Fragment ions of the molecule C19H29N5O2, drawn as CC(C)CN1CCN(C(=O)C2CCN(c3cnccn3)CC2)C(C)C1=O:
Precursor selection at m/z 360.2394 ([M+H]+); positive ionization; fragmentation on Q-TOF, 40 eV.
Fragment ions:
- S (30-100%): 190.0986, 162.1036, 108.0565
- M (5-30%): 172.0883, 160.0880, 134.0721
- W (0-5%): 289.2029, 265.1913, 171.1500, 162.0673, 146.0727, 143.1550, 100.1127, 96.0562, 95.0500
Ion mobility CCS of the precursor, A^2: 192.3
